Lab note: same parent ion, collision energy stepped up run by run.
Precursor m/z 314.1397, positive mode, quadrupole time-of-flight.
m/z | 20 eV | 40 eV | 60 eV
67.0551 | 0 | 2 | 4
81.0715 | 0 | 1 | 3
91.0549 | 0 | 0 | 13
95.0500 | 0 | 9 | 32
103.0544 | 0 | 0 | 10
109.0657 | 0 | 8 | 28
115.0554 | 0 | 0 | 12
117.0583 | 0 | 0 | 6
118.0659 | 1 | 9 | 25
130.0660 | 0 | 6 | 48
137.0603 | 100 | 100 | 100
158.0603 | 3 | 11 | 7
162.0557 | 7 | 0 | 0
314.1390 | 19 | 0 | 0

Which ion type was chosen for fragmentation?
[M+H]+
Which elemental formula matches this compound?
C18H19NO4
Structure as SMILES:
c1(C)c(C)oc(C)c1C(=O)N1CC(CC(=O)O)c2ccccc21
